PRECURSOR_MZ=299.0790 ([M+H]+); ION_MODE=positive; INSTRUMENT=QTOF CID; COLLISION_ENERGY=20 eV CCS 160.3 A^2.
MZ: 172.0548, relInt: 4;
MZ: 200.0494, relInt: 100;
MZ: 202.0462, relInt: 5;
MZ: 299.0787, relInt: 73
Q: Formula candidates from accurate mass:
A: C12H15N2O5P (-0.5 ppm), C12H15FN4S2 (-1.7 ppm), C9H13F3N4O2S (+2.0 ppm), C9H10F4N4O3 (+9.5 ppm); 51 CHNOPSFCl formulas within 10 ppm
Q: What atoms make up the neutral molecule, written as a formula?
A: C9H13F3N4O2S
Q: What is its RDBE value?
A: 4
Q: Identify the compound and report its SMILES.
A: COCCn1cnnc1SCC(=O)NCC(F)(F)F
